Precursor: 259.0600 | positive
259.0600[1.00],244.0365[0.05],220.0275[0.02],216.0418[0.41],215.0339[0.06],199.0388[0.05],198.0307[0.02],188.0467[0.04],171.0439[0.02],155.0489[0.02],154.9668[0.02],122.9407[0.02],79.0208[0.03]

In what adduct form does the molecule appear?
[M+H]+
State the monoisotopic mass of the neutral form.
258.0528
Anyone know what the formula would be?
C14H10O5
Calc. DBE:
10
Chemical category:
Benzopyrans
What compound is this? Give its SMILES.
COc1cc(O)c2c(=O)c3cc(O)ccc3oc2c1
Name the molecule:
Gentisin
Which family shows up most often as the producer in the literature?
Gentianaceae
Instrument:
Orbitrap ID-X
Collision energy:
merged NCE 20/60
